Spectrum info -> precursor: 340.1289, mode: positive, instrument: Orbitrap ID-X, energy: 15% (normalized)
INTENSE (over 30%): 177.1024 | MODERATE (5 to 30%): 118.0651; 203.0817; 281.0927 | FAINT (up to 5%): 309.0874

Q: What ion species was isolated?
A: [M+H]+
Q: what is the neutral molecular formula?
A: C18H17N3O4
Q: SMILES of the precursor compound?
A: CNC(=O)C1Cc2ccccc2N1C(=O)Nc1ccc2c(c1)OCO2
